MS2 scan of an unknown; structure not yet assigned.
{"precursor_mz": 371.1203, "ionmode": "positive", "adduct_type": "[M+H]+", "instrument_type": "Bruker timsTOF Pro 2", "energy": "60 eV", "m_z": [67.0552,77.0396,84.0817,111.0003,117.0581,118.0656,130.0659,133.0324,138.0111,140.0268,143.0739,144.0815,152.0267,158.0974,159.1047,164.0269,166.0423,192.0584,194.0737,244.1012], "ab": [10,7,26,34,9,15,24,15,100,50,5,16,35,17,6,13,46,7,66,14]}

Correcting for [M+H]+, the parent compound comes out at 371.1203 - 1.0073 = 370.1130 Da.
Taking C17H23ClN2O3S from the 121 candidates at 10 ppm (+3.3 ppm error, RDBE 7).
Assigned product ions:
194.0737 C11H13ClN+, loss of C6H11NO3S
166.0423 C9H9ClN+, loss of C8H15NO3S
158.0974 C11H12N+, loss of C6H12ClNO3S
152.0267 C8H7ClN+, loss of C9H17NO3S
140.0268 C7H7ClN+, loss of C10H17NO3S
138.0111 C7H5ClN+, loss of C10H19NO3S
130.0659 C9H8N+, loss of C8H16ClNO3S
111.0003 C6H4Cl+, loss of C11H20N2O3S
84.0817 C5H10N+, loss of C12H14ClNO3S; tetrahydropyridinium (piperidine type)
Possible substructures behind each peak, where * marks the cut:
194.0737 *C1CCCN(c2ccccc2Cl)C1
158.0974 *c1ccccc1N1CCCC(*)C1
111.0003 *c1ccccc1Cl
84.0817 *C1CCCN(*)C1
Correct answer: O=C(NC1CCCN(c2ccccc2Cl)C1)C1CCS(=O)(=O)CC1 with formula C17H23ClN2O3S
